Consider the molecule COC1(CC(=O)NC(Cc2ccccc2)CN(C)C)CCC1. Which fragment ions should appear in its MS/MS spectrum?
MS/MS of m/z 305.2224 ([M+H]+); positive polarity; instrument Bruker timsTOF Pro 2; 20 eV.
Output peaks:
≤ 5 % | 205.1346
5–30 % | 85.0651 162.1286 176.1080 228.1390 273.1961
> 30 % | 260.1651 305.2229
Collision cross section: 175.2
